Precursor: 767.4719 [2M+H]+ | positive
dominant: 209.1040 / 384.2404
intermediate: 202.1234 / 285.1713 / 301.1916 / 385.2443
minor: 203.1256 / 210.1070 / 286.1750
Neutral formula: C21H29N5O2
Precursor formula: C42H59N10O4+
Main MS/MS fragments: 384.2404 C21H30N5O2+, 209.1040 C9H13N4O2+, 202.1234 C13H16NO+
SMILES: C1(Cc2ccccc2)CCN(C(=O)N2CC(OC)CC2c2nncn2C)CC1
Common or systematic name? 4-benzyl-1-[(2S,4R)-4-methoxy-2-(4-methyl-4H-1,2,4-triazol-3-yl)pyrrolidine-1-carbonyl]piperidine
Instrument: Bruker timsTOF Pro 2
CE: 40 eV
CCS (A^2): 276.8
